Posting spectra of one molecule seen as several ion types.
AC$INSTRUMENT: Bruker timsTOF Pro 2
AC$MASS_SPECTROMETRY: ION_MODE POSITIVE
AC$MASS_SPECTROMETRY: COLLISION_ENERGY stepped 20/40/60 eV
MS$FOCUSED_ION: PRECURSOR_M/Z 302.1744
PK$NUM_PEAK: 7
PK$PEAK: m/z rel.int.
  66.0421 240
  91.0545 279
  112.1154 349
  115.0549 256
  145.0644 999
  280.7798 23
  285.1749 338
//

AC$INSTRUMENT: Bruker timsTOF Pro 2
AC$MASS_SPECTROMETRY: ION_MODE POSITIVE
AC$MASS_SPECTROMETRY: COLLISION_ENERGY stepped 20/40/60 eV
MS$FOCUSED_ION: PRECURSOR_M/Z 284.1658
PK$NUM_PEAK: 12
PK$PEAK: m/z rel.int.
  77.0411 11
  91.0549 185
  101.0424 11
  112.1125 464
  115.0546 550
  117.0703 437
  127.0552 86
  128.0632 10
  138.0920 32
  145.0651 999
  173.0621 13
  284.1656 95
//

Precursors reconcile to 301.1671 from 302.1744 as [M+H]+; 301.1691 from 284.1658 as [M+H-H2O]+.
{"formula": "C18H23NO3", "fragments": "from the [M+H]+ precursor, 285.1749 C18H23NO2+, 145.0644 C10H9O+, 115.0549 C9H7+, 91.0545 C7H7+", "smiles": "C(C)(C(=O)N(CC(C)(C)O)C1CC1)c1cc2ccccc2o1"}
